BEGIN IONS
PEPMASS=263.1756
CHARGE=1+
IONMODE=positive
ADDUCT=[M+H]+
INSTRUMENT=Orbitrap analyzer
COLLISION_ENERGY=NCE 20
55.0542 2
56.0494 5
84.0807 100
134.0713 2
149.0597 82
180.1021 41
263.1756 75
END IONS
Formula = C15H22N2O2
Smiles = COc1cc(C(=O)N(C)C2CCNCC2)ccc1C
